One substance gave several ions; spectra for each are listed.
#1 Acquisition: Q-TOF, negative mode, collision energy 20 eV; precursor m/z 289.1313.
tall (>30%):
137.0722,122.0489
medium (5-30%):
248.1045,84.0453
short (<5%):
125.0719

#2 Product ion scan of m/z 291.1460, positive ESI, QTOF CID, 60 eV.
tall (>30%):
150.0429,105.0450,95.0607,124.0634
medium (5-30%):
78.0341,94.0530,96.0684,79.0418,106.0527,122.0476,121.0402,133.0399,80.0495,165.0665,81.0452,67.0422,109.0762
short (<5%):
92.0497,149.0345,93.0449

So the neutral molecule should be 290.1386 from 289.1313 as [M-H]-; 290.1387 from 291.1460 as [M+H]+.
Deduce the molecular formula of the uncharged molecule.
C14H18N4O3
Major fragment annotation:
from the [M-H]- precursor, 137.0722 C7H9N2O-, 122.0489 C6H6N2O-, 84.0453 C4H6NO-
2D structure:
CCc1onc(C)c1NC(=O)Nc1cc(C)cnc1OC
